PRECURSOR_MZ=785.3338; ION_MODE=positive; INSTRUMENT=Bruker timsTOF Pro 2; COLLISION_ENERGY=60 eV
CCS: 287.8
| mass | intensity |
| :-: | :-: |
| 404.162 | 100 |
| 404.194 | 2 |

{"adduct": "[2M+Na]+", "neutral_mass": "381.1722", "formula": "C18H27N3O4S"}
